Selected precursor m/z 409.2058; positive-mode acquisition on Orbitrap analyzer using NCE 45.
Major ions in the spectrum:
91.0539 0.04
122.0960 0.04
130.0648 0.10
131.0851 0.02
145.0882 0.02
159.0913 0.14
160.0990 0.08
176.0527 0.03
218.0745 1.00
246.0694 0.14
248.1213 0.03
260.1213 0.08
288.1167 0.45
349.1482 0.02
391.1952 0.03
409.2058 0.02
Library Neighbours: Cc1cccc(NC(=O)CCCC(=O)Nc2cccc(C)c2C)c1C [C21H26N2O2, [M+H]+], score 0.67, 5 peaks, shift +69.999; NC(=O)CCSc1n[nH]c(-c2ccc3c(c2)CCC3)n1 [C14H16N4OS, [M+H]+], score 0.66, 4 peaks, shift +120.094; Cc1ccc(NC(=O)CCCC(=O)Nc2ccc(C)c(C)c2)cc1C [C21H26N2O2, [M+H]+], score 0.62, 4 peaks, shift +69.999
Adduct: [M+H]+
Candidate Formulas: C23H28N4OS (+0.3 ppm), C15H29F5N4OS (+0.7 ppm), C12H28ClF3N8O2 (+2.3 ppm), C16H31F3O8 (+3.5 ppm), C14H29ClN8O4 (-3.7 ppm); 56 CHNOPSFCl formulas within 5 ppm
Formula: C23H28N4OS
Fragments: 288.1167 C15H18N3OS+; 260.1213 C14H18N3S+; 246.0694 C12H12N3OS+; 218.0745 C11H12N3S+; 130.0648 C9H8N+
Smiles: CCCn1c(CCc2ccccc2)nnc1SCC(=O)Nc1c(C)cccc1C
